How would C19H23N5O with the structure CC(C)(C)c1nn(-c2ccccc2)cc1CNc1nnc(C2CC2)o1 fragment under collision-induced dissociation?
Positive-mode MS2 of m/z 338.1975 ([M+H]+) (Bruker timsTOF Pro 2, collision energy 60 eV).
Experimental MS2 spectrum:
{"mz_array": [84.081,157.076,128.063,130.067,129.066,103.055,90.047,127.056,156.070,139.057,144.069,77.040,138.045,158.074,119.046,133.073,128.050], "intensity_array": [1.00,0.66,0.18,0.17,0.11,0.09,0.07,0.07,0.07,0.06,0.05,0.05,0.05,0.05,0.05,0.04,0.04]}
